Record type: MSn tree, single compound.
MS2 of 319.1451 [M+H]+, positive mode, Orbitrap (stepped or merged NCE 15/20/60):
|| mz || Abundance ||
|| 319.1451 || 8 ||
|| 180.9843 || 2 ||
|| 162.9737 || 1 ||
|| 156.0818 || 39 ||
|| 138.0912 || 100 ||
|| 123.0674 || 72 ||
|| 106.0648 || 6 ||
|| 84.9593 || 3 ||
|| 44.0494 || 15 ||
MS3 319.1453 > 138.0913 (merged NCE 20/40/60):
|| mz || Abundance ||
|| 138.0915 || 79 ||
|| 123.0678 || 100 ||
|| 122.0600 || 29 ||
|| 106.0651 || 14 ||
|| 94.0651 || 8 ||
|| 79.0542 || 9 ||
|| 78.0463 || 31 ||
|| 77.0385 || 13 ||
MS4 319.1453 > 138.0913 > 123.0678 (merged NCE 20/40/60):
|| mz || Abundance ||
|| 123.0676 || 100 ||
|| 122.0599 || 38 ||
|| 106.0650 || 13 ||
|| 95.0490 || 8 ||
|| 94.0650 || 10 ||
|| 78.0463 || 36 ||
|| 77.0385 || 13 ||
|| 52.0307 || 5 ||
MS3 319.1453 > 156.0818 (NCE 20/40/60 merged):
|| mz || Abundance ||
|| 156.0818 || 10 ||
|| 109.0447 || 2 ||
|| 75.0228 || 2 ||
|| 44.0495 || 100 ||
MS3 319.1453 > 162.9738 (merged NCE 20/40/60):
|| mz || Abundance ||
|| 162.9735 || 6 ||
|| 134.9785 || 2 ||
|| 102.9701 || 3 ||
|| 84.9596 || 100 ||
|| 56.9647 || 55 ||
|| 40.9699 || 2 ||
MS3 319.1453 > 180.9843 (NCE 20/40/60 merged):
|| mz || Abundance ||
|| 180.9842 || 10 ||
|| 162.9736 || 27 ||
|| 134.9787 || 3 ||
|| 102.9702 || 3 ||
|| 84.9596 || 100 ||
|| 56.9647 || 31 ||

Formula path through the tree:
C17H20FN2O3+ -(C9H8FNO2)-> C8H12NO+ -(CH3)-> C7H9NO+
C17H20FN2O3+ -(C9H9NO2)-> C8H11FNO+
1. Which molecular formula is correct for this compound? C17H19FN2O3
2. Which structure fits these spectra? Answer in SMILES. COc1ccc(C)cc1NC(=O)NCCOc1ccc(F)cc1
